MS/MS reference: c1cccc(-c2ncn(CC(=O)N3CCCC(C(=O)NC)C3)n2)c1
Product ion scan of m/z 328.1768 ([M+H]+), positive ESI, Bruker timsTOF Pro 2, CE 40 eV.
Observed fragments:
m/z: 82.0651 i: 15 ann: C5H8N+ / m/z: 84.0814 i: 44 ann: C5H10N+ / m/z: 94.0656 i: 34 ann: C6H8N+ / m/z: 96.0810 i: 10 ann: C6H10N+ / m/z: 104.0502 i: 21 ann: C7H6N+ / m/z: 110.0605 i: 24 ann: C6H8NO+ / m/z: 112.0765 i: 65 ann: C6H10NO+ / m/z: 124.0764 i: 10 ann: C7H10NO+ / m/z: 125.1083 i: 15 ann: C7H13N2+ / m/z: 131.0609 i: 29 / m/z: 140.0713 i: 22 ann: C7H10NO2+ / m/z: 141.1027 i: 16 ann: C7H13N2O+ / m/z: 143.1189 i: 8 ann: C7H15N2O+ / m/z: 152.0714 i: 100 ann: C8H10NO2+ / m/z: 155.1185 i: 72 ann: C8H15N2O+ / m/z: 158.0721 i: 13 ann: C9H8N3+ / m/z: 183.1134 i: 16 ann: C9H15N2O2+ / m/z: 186.0667 i: 32 ann: C10H8N3O+ / m/z: 297.1349 i: 8 ann: C16H17N4O2+ / m/z: 328.1771 i: 8 ann: C17H22N5O2+
CCS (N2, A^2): 181.9
